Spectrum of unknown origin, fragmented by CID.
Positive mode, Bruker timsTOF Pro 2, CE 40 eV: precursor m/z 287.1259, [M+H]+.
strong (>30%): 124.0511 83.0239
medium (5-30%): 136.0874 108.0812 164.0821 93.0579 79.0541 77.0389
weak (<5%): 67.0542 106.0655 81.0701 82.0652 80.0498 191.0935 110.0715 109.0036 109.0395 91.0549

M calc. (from [M+H]+): 287.1259 - 1.0073 = 286.1186 Da
Entry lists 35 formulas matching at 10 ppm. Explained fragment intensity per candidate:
C10H15FN6O3 -1.2 ppm, 100%
C13H14N6O2 +2.8 ppm, 100%
C12H18N2O6 +7.5 ppm, 100%
Tied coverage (C13H14N6O2 / C12H18N2O6). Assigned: C13H14N6O2 | +2.8 ppm | RDBE 10
Observed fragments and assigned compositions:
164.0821 C8H10N3O+, loss of C5H5N3O
136.0874 C7H10N3+, loss of C6H5N3O2
124.0511 C5H6N3O+, loss of C8H9N3O
83.0239 C3H3N2O+, loss of C10H12N4O
Bond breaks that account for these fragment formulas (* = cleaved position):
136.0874 *C1CCc2nnn(C)c2C1
Verdict: 1-methyl-6-[3-(2-methyl-1,3-oxazol-4-yl)-1,2,4-oxadiazol-5-yl]-4,5,6,7-tetrahydro-1H-1,2,3-benzotriazole, formula C13H14N6O2, SMILES Cc1nc(-c2noc(C3CCc4nnn(C)c4C3)n2)co1.
